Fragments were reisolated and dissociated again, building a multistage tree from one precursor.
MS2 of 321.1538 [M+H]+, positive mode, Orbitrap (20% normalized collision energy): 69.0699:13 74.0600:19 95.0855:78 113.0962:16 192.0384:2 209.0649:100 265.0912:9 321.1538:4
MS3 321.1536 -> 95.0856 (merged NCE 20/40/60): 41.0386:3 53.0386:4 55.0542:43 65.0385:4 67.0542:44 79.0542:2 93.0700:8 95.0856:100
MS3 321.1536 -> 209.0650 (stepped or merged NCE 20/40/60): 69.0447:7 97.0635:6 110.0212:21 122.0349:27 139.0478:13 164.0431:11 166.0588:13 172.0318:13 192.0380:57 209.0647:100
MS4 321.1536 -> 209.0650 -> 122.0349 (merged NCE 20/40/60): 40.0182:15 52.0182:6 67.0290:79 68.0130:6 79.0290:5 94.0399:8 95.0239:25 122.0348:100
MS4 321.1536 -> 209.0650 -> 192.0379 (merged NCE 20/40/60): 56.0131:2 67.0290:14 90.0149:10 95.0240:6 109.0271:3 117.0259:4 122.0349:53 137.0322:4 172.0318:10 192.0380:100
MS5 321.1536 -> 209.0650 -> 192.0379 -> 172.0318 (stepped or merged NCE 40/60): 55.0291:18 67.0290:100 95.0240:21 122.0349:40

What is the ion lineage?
C13H20F3N4O2+ -(C6H9F3N4O2)-> C7H11+
C13H20F3N4O2+ -(C7H12O)-> C6H8F3N4O+ -(CH4F3N)-> C5H4N3O+
C13H20F3N4O2+ -(C7H12O)-> C6H8F3N4O+ -(H3N)-> C6H5F3N3O+ -(FH)-> C6H4F2N3O+
FORMULA	C13H19F3N4O2
SMILES	CC1(C)CC(NC(=O)Nc2cnn(CC(F)(F)F)c2)CCO1
